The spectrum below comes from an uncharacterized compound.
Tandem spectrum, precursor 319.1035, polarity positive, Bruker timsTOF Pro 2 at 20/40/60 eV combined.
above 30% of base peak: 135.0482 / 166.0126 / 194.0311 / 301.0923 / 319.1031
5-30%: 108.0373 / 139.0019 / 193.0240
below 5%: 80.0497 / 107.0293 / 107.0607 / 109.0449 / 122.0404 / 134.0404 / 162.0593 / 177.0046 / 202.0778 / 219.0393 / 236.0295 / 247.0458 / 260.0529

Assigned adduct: [M+H]+. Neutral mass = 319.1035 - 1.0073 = 318.0962 Da.
Formula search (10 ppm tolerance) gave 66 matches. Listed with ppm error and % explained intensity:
C13H20FN2O2PS -1.5 ppm, 79%
C9H14F4N4O4 +3.5 ppm, 87%
C9H23ClN4O2S2 +3.5 ppm, 85%
C15H15FN4OS +3.7 ppm, 100%
C15H15FN4OS is favoured by the fragmentation data (+3.7 ppm; RDBE 10).
Given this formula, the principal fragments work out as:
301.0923 C15H14FN4S+, loss of water (H2O)
247.0458 C11H8FN4S+, loss of C4H8O
Bond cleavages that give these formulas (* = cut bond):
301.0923 *C(CNc1nn2cc(-c3ccc(F)cc3)nc2s1)C1CC1
247.0458 *CNc1nn2cc(-c3ccc(F)cc3)nc2s1
What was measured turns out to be C1CC1C(O)CNc1nn2cc(-c3ccc(F)cc3)nc2s1, i.e. C15H15FN4OS.
